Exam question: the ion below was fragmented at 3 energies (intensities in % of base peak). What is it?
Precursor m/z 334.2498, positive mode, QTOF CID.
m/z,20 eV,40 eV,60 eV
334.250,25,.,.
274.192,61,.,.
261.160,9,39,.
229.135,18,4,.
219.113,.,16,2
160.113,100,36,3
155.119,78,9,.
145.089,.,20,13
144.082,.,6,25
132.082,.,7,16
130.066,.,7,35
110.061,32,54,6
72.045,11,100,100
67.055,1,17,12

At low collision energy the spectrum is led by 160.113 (C11H14N+); at high energy, 72.045 (C3H6NO+) takes over.
ADDUCT	[M+H]+
FORMULA	C19H31N3O2
SMILES	Cc1c(COC(C)C)cccc1NC1CCN(C(=O)N(C)C)CC1
